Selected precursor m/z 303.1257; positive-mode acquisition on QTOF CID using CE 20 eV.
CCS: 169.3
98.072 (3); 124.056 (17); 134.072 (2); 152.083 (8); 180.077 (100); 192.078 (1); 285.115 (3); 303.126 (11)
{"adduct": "[M+H]+", "candidate_formulas": "C9H23ClN4O3S (+1.6 ppm), C15H15FN4O2 (+1.7 ppm), C18H14N4O (+5.5 ppm), C8H20FN4O5P (+9.6 ppm); 43 CHNOPSFCl formulas within 10 ppm", "formula": "C15H15FN4O2", "fragments": "180.077 C8H10N3O2+; 124.056 C7H7FN+", "name": "1-(2-fluorophenyl)-N-(1-methyl-1H-pyrazol-3-yl)-5-oxopyrrolidine-3-carboxamide", "smiles": "Cn1ccc(NC(=O)C2CC(=O)N(c3ccccc3F)C2)n1"}
